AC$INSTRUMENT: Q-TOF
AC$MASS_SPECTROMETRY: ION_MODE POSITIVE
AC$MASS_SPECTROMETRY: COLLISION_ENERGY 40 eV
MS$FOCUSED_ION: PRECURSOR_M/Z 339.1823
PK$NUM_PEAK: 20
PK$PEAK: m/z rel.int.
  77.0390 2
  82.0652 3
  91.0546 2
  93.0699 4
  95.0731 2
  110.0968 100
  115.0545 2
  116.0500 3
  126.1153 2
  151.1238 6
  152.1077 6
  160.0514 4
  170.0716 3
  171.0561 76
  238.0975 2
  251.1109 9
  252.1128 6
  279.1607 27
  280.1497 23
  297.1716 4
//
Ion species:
[M+H]+
Empirical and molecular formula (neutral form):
C19H22N4O2
Putative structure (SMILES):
O=C(NC1(C2CCCN2C(C)=O)CC1)c1cc(-c2ccccc2)[nH]n1
